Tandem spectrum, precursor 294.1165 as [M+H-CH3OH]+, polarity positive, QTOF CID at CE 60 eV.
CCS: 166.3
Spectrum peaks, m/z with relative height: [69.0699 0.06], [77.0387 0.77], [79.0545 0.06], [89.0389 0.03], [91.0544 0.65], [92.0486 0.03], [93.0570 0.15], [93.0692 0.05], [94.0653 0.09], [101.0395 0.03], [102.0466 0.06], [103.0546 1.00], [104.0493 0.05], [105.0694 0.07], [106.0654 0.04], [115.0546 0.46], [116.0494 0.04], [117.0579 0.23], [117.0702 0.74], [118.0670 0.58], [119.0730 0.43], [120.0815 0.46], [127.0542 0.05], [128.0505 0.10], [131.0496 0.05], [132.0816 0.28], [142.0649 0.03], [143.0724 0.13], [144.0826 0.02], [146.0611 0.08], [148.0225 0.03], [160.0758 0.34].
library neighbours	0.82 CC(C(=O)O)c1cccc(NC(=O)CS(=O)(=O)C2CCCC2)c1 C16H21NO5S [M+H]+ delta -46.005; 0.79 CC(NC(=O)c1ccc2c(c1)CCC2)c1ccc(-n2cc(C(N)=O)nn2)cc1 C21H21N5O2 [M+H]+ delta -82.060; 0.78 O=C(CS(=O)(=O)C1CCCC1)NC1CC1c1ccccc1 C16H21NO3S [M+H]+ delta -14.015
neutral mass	325.1348
candidate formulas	C15H21FN3O2P (-0.3 ppm), C14H17F2N5O2 (+1.3 ppm), C16H23NO4S (+2.0 ppm), C11H21ClF5N3 (+3.1 ppm), C13H27NO4S2 (-8.3 ppm); 39 CHNOPSFCl formulas within 10 ppm
formula	C16H23NO4S
precursor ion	C15H20NO3S+
groups	amide; sulfone; methoxy; benzene ring
smiles	COC(C)c1cccc(NC(=O)CS(=O)(=O)C2CCCC2)c1
name	2-(cyclopentanesulfonyl)-N-[3-(1-methoxyethyl)phenyl]acetamide
